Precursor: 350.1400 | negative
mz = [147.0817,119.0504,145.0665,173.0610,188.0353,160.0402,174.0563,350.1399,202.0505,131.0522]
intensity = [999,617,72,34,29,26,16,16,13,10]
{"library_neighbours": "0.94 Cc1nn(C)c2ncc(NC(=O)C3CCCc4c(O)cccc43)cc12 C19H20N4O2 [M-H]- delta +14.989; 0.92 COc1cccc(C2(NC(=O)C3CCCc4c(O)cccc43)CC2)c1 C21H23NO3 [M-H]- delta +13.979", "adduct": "[M-H]-", "neutral_mass": "351.1471", "formula": "C21H21NO4", "smiles": "O=C(NC1(c2ccc3c(c2)OCO3)CC1)C1CCCc2c(O)cccc21", "name": "N-[1-(1,3-dioxaindan-5-yl)cyclopropyl]-5-hydroxy-1,2,3,4-tetrahydronaphthalene-1-carboxamide", "instrument": "Bruker timsTOF Pro 2", "collision_energy": "40 eV", "ccs": "187.6"}
